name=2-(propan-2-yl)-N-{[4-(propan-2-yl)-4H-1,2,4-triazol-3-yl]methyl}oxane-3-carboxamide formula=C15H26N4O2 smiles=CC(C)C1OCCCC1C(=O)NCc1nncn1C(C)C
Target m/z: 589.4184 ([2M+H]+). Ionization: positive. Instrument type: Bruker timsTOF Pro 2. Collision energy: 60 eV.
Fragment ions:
high [over 30%]: [99.067 141.114]
mid [5 to 30%]: [124.089 127.111 155.108 295.212]
low [up to 5%]: [70.043 83.086 137.095 153.092 235.153]
CCS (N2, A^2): 244.6
